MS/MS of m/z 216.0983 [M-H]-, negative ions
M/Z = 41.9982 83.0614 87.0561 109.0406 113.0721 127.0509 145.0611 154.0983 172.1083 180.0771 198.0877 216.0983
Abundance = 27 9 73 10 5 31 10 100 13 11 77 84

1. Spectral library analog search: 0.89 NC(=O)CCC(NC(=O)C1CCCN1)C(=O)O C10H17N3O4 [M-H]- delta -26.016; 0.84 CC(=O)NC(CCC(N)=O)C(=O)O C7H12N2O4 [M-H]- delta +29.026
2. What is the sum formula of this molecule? C8H15N3O4
3. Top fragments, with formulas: 198.0877 C8H12N3O3-; 180.0771 C8H10N3O2-; 172.1083 C7H14N3O2-; 154.0983 C7H12N3O-; 145.0611 C5H9N2O3-; 127.0509 C5H7N2O2-; 87.0561 C3H7N2O-; 41.9982 CNO-
4. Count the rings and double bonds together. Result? 3
5. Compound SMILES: CC(N)C(=O)NC(CCC(N)=O)C(=O)O
6. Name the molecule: l-Alanyl-l-glutamine
7. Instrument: Orbitrap ID-X, MSn scans merged into one pseudo-MS2
8. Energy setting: stepped or merged NCE 20/30/40/60
